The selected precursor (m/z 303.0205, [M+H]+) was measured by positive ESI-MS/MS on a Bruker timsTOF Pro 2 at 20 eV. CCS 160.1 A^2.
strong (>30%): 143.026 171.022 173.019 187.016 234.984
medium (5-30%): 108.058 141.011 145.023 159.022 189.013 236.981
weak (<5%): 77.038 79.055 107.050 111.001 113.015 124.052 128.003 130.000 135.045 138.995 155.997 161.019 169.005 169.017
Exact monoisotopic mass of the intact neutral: 302.0128
Which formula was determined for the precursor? C11H12ClN2O4S+
Main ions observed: 234.984 C8H8ClO4S+; 143.026 C7H8ClO+; 141.011 C7H6ClO+; 138.995 C7H4ClO+; 113.015 C6H6Cl+; 107.050 C7H7O+; 77.038 C6H5+
Peak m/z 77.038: C6H5+
Precursor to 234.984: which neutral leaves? C3H4N2
Any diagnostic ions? 77.038 = phenyl
Which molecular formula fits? C11H11ClN2O4S
Double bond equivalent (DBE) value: 7
What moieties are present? methoxy, benzene ring, pyrazole, aryl chloride
Can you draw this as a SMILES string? c1ccnn1S(=O)(=O)c1cc(OC)c(Cl)cc1OC
